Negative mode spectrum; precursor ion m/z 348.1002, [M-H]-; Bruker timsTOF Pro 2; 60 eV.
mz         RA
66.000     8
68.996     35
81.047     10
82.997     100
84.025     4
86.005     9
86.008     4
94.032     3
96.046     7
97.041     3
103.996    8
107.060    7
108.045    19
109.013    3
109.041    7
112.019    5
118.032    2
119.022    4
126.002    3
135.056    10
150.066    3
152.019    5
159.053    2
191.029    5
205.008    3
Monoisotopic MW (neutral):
349.1072
Precursor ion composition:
C14H17F3N3O2S-
List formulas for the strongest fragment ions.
135.056 C7H7N2O-; 126.002 C5H4NOS-; 108.045 C6H6NO-; 107.060 C6H7N2-; 103.996 C3F2NO-; 96.046 C5H6NO-; 86.005 C3HFNO-; 68.996 CF3-
Fragment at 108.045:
C6H6NO-
Neutral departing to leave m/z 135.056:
C7H10F3NOS
Elemental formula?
C14H18F3N3O2S
Sum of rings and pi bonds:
6
What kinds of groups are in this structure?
amide; tertiary amine; piperazine; thiophene; trifluoromethyl
Canonical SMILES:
CC(C(=O)NCC(F)(F)F)N1CCN(C(=O)c2ccsc2)CC1
